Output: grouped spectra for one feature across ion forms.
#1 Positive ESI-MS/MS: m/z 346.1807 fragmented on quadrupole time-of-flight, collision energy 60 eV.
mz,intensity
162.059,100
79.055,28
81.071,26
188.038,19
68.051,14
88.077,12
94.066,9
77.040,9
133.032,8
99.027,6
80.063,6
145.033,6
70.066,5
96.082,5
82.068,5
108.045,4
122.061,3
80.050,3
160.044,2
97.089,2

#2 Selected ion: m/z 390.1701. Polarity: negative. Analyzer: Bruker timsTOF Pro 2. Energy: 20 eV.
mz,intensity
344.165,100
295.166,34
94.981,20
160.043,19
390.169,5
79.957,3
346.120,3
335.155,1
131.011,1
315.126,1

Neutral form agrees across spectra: 345.1734 from 346.1807 as [M+H]+; 345.1719 from 390.1701 as [M+HCOO]-.
Anyone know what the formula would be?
C15H27N3O4S
Main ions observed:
from the [M+H]+ precursor, 188.038 C7H10NO3S+, 162.059 C6H12NO2S+, 81.071 C6H9+, 79.055 C6H7+, 68.051 C4H6N+
What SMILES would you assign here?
CC(C)(CNC(=O)N1CC2CCS(=O)(=O)C2C1)N1CCOCC1
